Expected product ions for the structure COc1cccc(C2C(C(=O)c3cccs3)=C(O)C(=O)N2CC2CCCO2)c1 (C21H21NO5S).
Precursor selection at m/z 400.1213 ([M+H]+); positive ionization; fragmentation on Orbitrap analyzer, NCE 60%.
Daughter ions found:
[
57.0696 <23>
67.0538 <62>
85.0644 <54>
110.9895 <999>
148.0754 <55>
161.0595 <31>
203.0523 <35>
205.0496 <52>
]
